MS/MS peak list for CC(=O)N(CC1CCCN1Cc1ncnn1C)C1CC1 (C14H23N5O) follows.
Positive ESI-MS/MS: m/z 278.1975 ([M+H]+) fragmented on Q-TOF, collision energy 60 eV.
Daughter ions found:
84.081 | 100 (C5H10N+),
126.092 | 51 (C7H12NO+),
82.065 | 5 (C5H8N+)
CCS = 159.7
